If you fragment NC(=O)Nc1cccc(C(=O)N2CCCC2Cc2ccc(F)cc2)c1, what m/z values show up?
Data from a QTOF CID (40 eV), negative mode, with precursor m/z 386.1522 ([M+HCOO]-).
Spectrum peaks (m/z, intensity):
STRONG:
297.142 [C18H18FN2O-]	277.135 [C18H17N2O-]	276.128
MEDIUM:
135.055 [C7H7N2O-]
WEAK:
203.064	117.044 [C7H5N2-]
